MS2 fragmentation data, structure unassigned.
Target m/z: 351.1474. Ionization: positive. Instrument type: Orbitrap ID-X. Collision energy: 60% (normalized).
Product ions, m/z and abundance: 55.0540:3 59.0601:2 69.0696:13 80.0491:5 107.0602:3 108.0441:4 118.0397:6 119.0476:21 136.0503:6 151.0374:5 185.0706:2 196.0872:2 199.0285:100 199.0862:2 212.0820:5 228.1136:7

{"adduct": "[M+H]+", "neutral_mass": "350.1413", "precursor_ion": "C16H23N4O3S+", "formula": "C16H22N4O3S", "rdbe": "8", "groups": "amide; sulfonamide; benzene ring", "smiles": "CC1(C)CCCCC1CC(=O)NS(=O)(=O)c1ccc2n[nH]nc2c1"}
